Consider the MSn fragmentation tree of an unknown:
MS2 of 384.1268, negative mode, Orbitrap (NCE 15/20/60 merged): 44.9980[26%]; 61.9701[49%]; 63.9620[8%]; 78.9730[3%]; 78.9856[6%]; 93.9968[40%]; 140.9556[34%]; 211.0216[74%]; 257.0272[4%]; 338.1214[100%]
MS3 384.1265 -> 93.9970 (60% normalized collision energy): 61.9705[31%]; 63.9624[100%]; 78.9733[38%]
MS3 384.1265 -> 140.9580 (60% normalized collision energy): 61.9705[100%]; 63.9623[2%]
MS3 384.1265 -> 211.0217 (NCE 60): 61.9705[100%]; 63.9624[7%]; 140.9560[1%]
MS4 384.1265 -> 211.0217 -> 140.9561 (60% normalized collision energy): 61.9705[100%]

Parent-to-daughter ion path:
C13H26N3O6S2- -(C8H15NO3)-> C5H11N2O3S2- -(C4H8N)-> CH3NO3S2-
Question: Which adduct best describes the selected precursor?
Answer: [M+HCOO]-
Question: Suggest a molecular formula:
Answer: C12H25N3O4S2
Question: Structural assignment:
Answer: CCC(C)(C)CNC(=O)N1CCS(=O)(=NS(C)(=O)=O)CC1
